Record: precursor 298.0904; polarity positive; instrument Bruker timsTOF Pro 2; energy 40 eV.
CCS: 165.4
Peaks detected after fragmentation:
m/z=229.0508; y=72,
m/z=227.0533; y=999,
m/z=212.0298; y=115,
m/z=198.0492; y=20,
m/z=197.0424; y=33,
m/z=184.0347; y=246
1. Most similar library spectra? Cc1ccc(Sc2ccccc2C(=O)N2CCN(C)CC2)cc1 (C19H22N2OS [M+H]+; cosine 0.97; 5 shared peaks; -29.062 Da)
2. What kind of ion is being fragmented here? [M+H-NH3]+
3. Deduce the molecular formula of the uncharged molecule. C17H18N2O2S
4. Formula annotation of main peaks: 227.0533 C14H11OS+; 212.0298 C13H8OS+; 184.0347 C12H8S+
5. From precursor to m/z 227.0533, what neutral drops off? C3H5NO
6. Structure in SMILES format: C(C)(NC(=O)c1ccc(C)cc1Sc1ccccc1)C(N)=O
7. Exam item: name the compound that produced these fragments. (2S)-2-{[4-methyl-2-(phenylsulfanyl)phenyl]formamido}propanamide
